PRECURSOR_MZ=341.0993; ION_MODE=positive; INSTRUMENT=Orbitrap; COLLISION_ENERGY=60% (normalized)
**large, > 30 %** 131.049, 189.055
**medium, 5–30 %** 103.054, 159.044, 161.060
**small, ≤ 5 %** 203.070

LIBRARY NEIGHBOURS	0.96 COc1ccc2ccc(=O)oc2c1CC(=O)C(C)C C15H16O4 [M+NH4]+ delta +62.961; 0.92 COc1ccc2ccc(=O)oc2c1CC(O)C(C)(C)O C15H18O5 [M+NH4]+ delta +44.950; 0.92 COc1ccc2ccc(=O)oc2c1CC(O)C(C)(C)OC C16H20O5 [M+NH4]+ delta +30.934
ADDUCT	[M+Na]+
FORMULA	C17H18O6
RDBE	9
NP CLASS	Shikimates and Phenylpropanoids; Coumarins
SMILES	CC(C)C(=O)C(OC(C)=O)c1c(OC)ccc2ccc(=O)oc12
NAME	Hainanmurpanin
MAIN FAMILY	Rutaceae
